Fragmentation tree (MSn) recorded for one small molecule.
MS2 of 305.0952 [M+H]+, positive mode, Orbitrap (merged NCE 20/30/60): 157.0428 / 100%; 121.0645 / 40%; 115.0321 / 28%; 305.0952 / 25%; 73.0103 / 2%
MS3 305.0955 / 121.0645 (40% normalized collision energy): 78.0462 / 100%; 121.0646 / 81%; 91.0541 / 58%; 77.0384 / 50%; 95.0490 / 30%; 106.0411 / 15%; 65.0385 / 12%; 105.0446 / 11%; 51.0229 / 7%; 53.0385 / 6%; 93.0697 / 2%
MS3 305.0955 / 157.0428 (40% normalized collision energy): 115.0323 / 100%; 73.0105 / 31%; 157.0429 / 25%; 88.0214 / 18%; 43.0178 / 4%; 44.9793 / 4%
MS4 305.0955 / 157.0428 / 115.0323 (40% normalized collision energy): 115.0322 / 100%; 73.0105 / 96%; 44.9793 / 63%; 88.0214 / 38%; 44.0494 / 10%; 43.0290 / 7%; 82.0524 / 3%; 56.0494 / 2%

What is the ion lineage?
C15H17N2O3S+, minus C7H8N2O2S gives C8H9O+
C15H17N2O3S+, minus C9H8O2 gives C6H9N2OS+, minus C2H2O gives C4H7N2S+
1. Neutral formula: C15H16N2O3S
2. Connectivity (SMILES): COc1ccc(CC(=O)Nc2nc(C)c(C(C)=O)s2)cc1
